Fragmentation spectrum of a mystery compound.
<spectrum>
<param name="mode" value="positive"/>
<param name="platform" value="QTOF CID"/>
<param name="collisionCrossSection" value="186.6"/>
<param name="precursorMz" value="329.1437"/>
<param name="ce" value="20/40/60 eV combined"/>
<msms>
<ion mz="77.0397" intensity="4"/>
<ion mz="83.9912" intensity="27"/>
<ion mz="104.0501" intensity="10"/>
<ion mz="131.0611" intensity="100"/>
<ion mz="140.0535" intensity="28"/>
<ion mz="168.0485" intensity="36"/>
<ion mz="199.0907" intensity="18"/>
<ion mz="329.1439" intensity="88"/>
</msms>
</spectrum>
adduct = [M+H]+
precursor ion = C17H21N4OS+
diagnostic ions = 77.0397 = phenyl
formula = C17H20N4OS
rdbe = 10
smiles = CN(Cc1nc2ccccc2[nH]1)C(=O)c1cnc(C(C)(C)C)s1
